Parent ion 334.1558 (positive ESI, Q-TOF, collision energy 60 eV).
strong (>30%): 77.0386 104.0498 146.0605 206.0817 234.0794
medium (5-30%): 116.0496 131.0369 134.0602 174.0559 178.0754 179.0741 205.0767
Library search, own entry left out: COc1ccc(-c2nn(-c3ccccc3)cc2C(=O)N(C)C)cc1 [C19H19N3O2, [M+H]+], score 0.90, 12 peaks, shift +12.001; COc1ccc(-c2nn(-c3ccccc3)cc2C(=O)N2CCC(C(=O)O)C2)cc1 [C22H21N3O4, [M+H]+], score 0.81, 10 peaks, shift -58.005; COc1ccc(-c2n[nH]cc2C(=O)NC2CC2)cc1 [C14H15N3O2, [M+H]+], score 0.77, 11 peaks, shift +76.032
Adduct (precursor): [M+H]+
Candidate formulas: C20H19N3O2 (+2.4 ppm), C10H26ClFN5O2P (-3.4 ppm), C15H25FNO4P (-6.0 ppm), C15H17F2N7 (-8.5 ppm); 49 CHNOPSFCl formulas within 10 ppm
Suggest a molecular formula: C20H19N3O2
Write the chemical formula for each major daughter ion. 234.0794 C15H10N2O+, 205.0767 C14H9N2+, 77.0386 C6H5+
Rings/DBs: 13
What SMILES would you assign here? COc1ccc(-c2nn(-c3ccccc3)cc2C(=O)N2CCC2)cc1
Compound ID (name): 4-(azetidine-1-carbonyl)-3-(4-methoxyphenyl)-1-phenyl-1H-pyrazole
